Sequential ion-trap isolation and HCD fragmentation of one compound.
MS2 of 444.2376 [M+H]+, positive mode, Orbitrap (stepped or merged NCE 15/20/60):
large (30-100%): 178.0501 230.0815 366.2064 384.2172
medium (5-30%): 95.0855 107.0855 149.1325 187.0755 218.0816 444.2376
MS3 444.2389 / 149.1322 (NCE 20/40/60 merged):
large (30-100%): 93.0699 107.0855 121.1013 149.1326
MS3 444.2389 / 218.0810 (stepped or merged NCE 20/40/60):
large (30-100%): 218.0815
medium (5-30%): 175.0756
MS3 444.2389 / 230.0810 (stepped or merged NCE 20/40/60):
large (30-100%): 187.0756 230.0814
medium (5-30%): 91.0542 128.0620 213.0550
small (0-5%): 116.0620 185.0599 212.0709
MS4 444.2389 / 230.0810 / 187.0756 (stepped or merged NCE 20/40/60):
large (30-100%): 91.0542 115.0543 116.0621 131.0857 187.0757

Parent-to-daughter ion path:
C25H34NO6+, minus C14H17NO6 gives C11H17+
C25H34NO6+, minus C13H22O3 gives C12H12NO3+
C25H34NO6+, minus C12H22O3 gives C13H12NO3+, minus CHNO gives C12H11O2+
1. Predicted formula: C25H33NO6
2. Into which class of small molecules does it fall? Organoheterocyclic compounds > Isoindoles and derivatives > Isoindoles
3. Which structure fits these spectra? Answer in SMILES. O1c2c(c(O)cc3c2CNC3=O)CC12C(C)CCC1C(C)(C)C(OC(C)=O)C(O)CC12C
4. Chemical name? Chartarlactam K
